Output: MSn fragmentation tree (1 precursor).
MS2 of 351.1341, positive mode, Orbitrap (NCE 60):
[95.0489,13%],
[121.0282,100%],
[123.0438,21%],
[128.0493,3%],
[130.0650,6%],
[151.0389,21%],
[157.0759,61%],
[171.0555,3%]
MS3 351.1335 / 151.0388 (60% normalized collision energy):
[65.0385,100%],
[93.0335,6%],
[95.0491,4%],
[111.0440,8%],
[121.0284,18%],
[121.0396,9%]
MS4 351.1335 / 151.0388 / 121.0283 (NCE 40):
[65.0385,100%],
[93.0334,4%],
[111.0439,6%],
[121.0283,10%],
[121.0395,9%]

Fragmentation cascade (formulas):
C20H19N2O4+, minus C12H12N2O gives C8H7O3+, minus CH2O gives C7H5O2+
Ion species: [M+H]+. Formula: C20H18N2O4. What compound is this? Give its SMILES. CCOC(=O)COc1ccccc1C(=O)c1cnn(-c2ccccc2)c1.
